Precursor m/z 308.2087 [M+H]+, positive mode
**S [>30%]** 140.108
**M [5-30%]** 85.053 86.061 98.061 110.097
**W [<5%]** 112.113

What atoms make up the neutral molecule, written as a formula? C15H25N5O2
Can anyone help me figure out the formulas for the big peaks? 140.108 C8H14NO+, 110.097 C7H12N+, 98.061 C5H8NO+, 86.061 C4H8NO+
Degrees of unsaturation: 6
Connectivity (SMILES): C1CC(Cn2nnnc2CN2CCOCC2C2CC2)CCO1
Which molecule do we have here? 3-cyclopropyl-4-({1-[(oxan-4-yl)methyl]-1H-1,2,3,4-tetrazol-5-yl}methyl)morpholine
Instrument: Bruker timsTOF Pro 2
Collision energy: 40 eV
CCS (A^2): 176.8
